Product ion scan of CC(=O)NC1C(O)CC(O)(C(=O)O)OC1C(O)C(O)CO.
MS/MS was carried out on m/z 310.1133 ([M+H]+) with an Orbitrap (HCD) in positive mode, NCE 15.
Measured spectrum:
Intense (>30%): 274.092 | Moderate (5-30%): 60.044 154.050 167.034 172.061 179.034 196.061 197.045 214.071 215.055 232.082 250.092 256.082 292.103 | Faint (<5%): 112.039 121.028
